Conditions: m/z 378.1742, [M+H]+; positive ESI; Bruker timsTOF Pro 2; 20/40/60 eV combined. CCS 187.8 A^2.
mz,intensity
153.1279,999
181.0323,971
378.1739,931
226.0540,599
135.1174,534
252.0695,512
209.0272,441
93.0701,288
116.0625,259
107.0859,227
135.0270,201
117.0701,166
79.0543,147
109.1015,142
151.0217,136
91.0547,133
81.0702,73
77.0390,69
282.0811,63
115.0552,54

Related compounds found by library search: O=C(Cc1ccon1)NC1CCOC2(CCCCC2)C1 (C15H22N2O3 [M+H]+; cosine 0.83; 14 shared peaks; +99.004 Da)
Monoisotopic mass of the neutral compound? 377.1661
Candidate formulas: C9H23F3N9O2P (+1.3 ppm), C20H27NO4S (+2.2 ppm), C12H24ClN9O3 (-5.7 ppm); 74 CHNOPSFCl formulas within 10 ppm
Molecular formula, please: C20H27NO4S
Neutral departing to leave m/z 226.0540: C10H16O
Write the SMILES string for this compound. O=C(NC1CCOC2(CCCCC2)C1)C1CCS(=O)(=O)c2ccccc21
